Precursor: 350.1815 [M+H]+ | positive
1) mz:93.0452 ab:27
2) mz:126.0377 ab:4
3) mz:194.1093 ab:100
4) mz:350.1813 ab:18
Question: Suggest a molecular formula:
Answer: C17H24FN5S
Question: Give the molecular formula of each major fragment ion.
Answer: 194.1093 C10H13FN3+, 126.0377 C6H8NS+, 93.0452 C5H5N2+
Question: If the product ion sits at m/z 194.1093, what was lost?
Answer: C7H12N2S
Question: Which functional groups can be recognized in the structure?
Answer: tertiary amine; pyrrolidine; thiazole; pyrimidine
Question: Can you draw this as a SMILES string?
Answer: c1ncncc1CN1CC(F)CC1CN(C)Cc1csc(CC)n1
Question: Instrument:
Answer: Bruker timsTOF Pro 2
Question: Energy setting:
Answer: 20/40/60 eV combined
Question: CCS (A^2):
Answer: 175.3
